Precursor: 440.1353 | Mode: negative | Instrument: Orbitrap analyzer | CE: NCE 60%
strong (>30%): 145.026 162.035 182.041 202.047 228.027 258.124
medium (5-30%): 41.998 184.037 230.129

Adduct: [M+Cl]-
Formula: C21H22F3N3O2
Smiles: O=C(CNC(=O)c1cccc(C(F)(F)F)c1)NC1CCN(Cc2ccccc2)C1
